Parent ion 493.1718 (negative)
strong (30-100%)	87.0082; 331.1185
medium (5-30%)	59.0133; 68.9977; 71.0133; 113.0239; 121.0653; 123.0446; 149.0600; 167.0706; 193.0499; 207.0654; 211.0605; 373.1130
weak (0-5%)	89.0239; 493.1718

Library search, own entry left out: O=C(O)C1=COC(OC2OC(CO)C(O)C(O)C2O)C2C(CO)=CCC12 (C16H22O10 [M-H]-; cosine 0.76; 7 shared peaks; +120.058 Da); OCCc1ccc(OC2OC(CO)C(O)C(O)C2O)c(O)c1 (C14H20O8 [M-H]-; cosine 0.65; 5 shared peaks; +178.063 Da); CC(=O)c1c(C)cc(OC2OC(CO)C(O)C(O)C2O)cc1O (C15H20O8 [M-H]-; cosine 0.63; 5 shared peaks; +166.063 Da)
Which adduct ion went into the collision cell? [M-H]-
Formulas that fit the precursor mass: C24H30O11 (+0.5 ppm), C34H23FN2O (-0.7 ppm), C19H31ClF4N2O6 (-3.2 ppm); 181 CHNOPSFCl formulas within 5 ppm
Proposed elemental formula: C24H30O11
What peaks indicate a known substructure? 59.0133 = acetate or sugar cross-ring ion
Which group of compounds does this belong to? Prenol lipids
Molecular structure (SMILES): CC1C(=O)CC2C(C(=O)OCCc3ccc(O)cc3)=COC(OC3OC(CO)C(O)C(O)C3O)C12
Proposed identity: Syringopicroside
Source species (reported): Syringa reticulata
Instrument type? Orbitrap ID-X
Energy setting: merged NCE 20/30/60
